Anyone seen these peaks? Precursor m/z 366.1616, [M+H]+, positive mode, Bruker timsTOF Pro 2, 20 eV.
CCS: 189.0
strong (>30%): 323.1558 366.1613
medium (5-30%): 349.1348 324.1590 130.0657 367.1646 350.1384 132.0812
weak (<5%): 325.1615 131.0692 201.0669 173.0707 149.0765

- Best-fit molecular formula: C21H20FN3O2
- Compound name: 1-{2-[3-(3-fluorophenyl)pyrrolidin-1-yl]-2-oxoethyl}-1H-indole-3-carboxamide
- Predicted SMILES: NC(=O)c1cn(CC(=O)N2CCC(c3cccc(F)c3)C2)c2ccccc12
